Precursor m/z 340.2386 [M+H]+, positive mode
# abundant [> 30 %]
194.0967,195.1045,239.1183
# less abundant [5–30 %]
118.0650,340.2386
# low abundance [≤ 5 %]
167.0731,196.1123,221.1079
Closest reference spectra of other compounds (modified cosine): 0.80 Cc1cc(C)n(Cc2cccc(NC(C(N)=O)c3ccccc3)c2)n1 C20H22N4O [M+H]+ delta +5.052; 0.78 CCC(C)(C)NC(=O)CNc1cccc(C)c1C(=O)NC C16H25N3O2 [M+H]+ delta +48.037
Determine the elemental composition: C21H29N3O
Interpreted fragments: 239.1183 C15H15N2O+; 221.1079 C15H13N2+; 195.1045 C14H13N+; 194.0967 C14H12N+; 118.0650 C8H8N+
What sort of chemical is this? Pyridines and derivatives / Pheniramines
Identify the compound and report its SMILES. c1(C(CCN(C(C)C)C(C)C)(C(N)=O)c2ccccc2)ccccn1
Compound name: disopyramide
Which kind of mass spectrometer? Orbitrap ID-X
CE: NCE 20/30/60 merged
